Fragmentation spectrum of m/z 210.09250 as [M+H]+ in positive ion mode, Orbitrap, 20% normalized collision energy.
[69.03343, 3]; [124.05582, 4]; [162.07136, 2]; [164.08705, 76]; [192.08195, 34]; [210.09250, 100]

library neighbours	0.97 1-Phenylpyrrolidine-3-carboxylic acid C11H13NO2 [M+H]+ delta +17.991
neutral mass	209.0852
formula	C11H12FNO2
fragments	192.08195 C11H11FNO+, 164.08705 C10H11FN+, 124.05582 C7H7FN+, 69.03343 C4H5O+
smiles	O=C(O)C1CCN(c2ccccc2F)C1
